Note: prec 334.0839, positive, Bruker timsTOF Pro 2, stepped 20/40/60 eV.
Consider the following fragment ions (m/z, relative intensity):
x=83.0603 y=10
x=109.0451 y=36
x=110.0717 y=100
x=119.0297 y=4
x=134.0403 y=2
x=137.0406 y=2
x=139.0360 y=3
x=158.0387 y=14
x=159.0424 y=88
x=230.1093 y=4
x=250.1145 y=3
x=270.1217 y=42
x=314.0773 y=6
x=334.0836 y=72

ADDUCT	[M+H]+
NEUTRAL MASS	333.0759
PRECURSOR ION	C13H15F3N3O2S+
FRAGMENTS	314.0773 C13H14F2N3O2S+, 159.0424 C8H6F3+, 158.0387 C5H8N3OS+, 119.0297 C8H4F+, 110.0717 C5H8N3+, 109.0451 C7H6F+, 83.0603 C4H7N2+
NEUTRAL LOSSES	FH (hydrogen fluoride) to 314.0773
FORMULA	C13H14F3N3O2S
RDBE	7
GROUPS	aniline nitrogen, sulfonamide, benzene ring, pyrazole, trifluoromethyl
SMILES	c1(CS(=O)(=O)Nc2cc(C)nn2C)ccccc1C(F)(F)F
